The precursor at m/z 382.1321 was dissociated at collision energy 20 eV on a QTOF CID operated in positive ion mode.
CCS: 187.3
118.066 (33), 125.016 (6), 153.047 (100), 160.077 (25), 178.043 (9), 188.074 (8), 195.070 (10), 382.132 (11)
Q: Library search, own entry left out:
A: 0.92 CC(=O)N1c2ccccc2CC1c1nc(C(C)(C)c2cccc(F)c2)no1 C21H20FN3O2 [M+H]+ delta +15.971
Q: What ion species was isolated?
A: [M+H]+
Q: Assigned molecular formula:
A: C21H20ClN3O2
Q: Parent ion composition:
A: C21H21ClN3O2+
Q: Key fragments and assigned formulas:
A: 195.070 C10H12ClN2+, 160.077 C10H10NO+, 153.047 C9H10Cl+, 125.016 C7H6Cl+, 118.066 C8H8N+
Q: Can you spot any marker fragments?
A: 125.016 = chlorobenzyl
Q: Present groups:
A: amide, benzene ring, aryl chloride
Q: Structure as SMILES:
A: CC(=O)N1c2ccccc2CC1c1nc(C(C)(C)c2ccc(Cl)cc2)no1
Q: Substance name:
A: 1-[(2S)-2-{3-[2-(4-chlorophenyl)propan-2-yl]-1,2,4-oxadiazol-5-yl}-2,3-dihydro-1H-indol-1-yl]ethan-1-one
